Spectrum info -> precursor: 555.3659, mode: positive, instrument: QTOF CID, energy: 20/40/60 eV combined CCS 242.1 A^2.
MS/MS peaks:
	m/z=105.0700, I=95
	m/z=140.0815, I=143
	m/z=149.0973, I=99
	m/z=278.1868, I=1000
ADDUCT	[2M+H]+
FORMULA	C15H23N3O2
FRAGMENTS	278.1868 C15H24N3O2+; 149.0973 C10H13O+; 140.0815 C6H10N3O+; 105.0700 C8H9+
SMILES	Cc1noc(C2CN(C(=O)CCC3CCCCC3)C2)n1
